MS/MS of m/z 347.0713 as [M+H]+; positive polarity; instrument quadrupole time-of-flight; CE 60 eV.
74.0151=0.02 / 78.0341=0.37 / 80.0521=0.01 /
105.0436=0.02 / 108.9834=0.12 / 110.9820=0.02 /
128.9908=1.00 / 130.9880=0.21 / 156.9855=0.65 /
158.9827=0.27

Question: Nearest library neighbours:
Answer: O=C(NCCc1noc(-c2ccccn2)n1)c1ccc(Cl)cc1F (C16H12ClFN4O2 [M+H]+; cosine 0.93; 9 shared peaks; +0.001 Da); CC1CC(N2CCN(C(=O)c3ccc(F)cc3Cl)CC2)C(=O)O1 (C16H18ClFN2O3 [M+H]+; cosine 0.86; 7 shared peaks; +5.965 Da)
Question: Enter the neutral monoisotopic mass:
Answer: 346.0633
Question: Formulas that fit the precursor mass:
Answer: C16H12ClFN4O2 (+2.1 ppm), C14H11FN6O2S (-2.3 ppm), C13H16ClFN4O2S (-7.6 ppm), C11H14F4N2O4S (+8.6 ppm); 121 CHNOPSFCl formulas within 10 ppm
Question: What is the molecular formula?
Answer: C16H12ClFN4O2
Question: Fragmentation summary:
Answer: 156.9855 C7H3ClFO+, 128.9908 C6H3ClF+, 108.9834 C6H2Cl+, 78.0341 C5H4N+
Question: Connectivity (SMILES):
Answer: c1cccnc1-c1nc(CCNC(=O)c2cc(Cl)ccc2F)no1
